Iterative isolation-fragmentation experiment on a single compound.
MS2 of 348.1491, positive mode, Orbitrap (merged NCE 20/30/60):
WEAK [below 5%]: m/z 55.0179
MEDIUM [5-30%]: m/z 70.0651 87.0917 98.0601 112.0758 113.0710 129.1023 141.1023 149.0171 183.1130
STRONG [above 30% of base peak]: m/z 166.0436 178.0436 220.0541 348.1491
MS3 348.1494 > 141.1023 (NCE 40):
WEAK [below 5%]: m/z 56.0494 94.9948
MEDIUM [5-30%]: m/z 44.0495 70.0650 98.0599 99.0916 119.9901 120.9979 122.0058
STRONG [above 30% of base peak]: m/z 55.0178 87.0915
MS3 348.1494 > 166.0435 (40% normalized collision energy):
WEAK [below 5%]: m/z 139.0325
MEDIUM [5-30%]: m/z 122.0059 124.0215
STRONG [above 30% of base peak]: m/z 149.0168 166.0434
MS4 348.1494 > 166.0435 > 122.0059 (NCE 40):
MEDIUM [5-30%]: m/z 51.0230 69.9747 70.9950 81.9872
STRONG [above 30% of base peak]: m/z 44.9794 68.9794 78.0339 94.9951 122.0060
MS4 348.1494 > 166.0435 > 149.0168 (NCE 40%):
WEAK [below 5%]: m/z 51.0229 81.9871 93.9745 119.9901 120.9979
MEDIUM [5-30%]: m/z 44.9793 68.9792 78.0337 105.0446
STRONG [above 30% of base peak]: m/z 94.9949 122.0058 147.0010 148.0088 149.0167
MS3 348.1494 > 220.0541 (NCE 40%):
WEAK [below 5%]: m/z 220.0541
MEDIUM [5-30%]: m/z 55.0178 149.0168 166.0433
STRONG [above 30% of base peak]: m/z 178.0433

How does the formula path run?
C16H22N5O2S+ -(C9H9N3OS)-> C7H13N2O+
C16H22N5O2S+ -(C9H14N2O2)-> C7H8N3S+ -(CH4N2)-> C6H4NS+
C16H22N5O2S+ -(C9H14N2O2)-> C7H8N3S+ -(H3N)-> C7H5N2S+
C16H22N5O2S+ -(C6H12N2O)-> C10H10N3OS+
1. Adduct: [M+H]+
2. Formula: C16H21N5O2S
3. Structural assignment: CC(=O)N1CCN(C(=O)CCNc2ncnc3scc(C)c23)CC1
4. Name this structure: 1-(4-acetylpiperazin-1-yl)-3-({5-methylthieno[2,3-d]pyrimidin-4-yl}amino)propan-1-one
